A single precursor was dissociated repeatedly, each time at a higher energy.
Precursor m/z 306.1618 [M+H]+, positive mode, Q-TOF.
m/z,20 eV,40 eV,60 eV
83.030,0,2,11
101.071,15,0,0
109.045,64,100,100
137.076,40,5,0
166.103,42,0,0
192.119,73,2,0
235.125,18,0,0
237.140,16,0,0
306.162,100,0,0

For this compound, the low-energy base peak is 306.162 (C16H21FN3O2+) and the high-energy base peak is 109.045 (C7H6F+).
- Fragmentation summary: 192.119 C12H15FN+, 166.103 C10H13FN+, 137.076 C9H10F+, 109.045 C7H6F+, 101.071 C4H9N2O+
- Which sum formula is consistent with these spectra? C16H20FN3O2
- Propose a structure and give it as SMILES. Cc1noc(COC2CN(C(C)Cc3ccccc3F)C2)n1
